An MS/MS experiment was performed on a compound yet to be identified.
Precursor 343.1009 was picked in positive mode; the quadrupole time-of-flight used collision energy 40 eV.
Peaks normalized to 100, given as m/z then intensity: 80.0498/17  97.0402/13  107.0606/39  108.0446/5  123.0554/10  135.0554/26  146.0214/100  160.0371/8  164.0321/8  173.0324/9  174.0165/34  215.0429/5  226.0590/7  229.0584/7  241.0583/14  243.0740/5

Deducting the [M+H]+ adduct from the precursor gives 343.1009 - 1.0073 = 342.0936 Da.
Formula: C14H13F3N4O3, -1.0 ppm, RDBE 9 (one of 95 candidates at 10 ppm).
Product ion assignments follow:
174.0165 C7H3F3NO+, loss of C7H11N3O2
146.0214 C6H3F3N+, loss of C8H11N3O3
135.0554 C7H7N2O+, loss of C7H7F3N2O2
107.0606 C6H7N2+, loss of C8H7F3N2O3
80.0498 C5H6N+, loss of C9H8F3N3O3
Bond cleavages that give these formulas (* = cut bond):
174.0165 *C(=O)c1ccc(C(F)(F)F)cn1
146.0214 *c1ccc(C(F)(F)F)cn1
80.0498 *c1ccc(*)nc1
Taken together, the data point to N-[(3S,4S)-4-(1H-pyrazol-4-yloxy)oxolan-3-yl]-5-(trifluoromethyl)pyridine-2-carboxamide (C14H13F3N4O3; FC(F)(F)c1ccc(C(=O)NC2COCC2Oc2cn[nH]c2)nc1).
